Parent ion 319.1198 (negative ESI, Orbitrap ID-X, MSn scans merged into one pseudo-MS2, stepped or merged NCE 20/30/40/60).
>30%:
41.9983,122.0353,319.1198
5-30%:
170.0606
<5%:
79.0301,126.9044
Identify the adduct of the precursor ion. [M-H]-
Monoisotopic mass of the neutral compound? 320.1273
Elemental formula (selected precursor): C18H15N4O2-
Annotate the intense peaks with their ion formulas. 170.0606 C11H8NO-, 122.0353 C5H4N3O-, 41.9983 CNO-
Which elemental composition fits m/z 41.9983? CNO-
Neutral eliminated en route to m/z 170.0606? C7H7N3O
Any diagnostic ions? 41.9983 = cyanate
What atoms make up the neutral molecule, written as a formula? C18H16N4O2
How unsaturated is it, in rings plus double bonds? 13
Substructures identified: amide, benzene ring
Structure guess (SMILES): c1c(C(=O)NCCNC(=O)c2cnccn2)ccc2ccccc12
